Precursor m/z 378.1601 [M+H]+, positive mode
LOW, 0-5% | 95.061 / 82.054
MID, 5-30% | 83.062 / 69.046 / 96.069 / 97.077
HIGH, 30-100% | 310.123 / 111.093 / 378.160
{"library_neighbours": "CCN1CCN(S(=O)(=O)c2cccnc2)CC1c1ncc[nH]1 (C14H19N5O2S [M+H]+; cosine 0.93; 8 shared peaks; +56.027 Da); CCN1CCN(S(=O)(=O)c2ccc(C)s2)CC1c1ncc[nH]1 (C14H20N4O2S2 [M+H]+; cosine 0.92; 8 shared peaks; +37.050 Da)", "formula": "C17H23N5O3S", "fragments": "310.123 C14H20N3O3S+, 111.093 C6H11N2+, 83.062 C4H7N2+", "smiles": "c1cnc(C2CN(S(=O)(=O)c3ccc(C(=O)NC)cc3)CCN2CC)[nH]1", "instrument": "Bruker timsTOF Pro 2", "collision_energy": "20/40/60 eV combined", "ccs": "191.9"}
